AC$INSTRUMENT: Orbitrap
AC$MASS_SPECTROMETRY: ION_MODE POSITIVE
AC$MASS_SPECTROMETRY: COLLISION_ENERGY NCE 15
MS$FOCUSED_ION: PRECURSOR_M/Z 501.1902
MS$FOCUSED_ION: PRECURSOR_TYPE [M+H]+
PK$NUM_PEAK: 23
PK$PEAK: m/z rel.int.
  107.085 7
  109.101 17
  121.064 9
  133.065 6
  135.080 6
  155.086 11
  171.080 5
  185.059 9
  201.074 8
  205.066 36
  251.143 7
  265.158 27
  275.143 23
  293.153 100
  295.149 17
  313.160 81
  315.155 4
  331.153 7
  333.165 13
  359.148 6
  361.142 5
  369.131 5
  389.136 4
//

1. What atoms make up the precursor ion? C25H32F3O5S+
2. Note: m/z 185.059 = C12H9O2+
3. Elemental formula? C25H31F3O5S
4. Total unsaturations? 9
5. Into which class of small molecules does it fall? Lipids and lipid-like molecules > Steroids and steroid derivatives > Steroid esters
6. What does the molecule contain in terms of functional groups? ester; ketone; alcohol; thioether; steroid-type tetracycle
7. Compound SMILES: CCC(=O)OC1(C(=O)SCF)C(C)CC2C3CC(F)C4=CC(=O)C=CC4(C)C3(F)C(O)CC21C
8. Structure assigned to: Fluticasone propionate
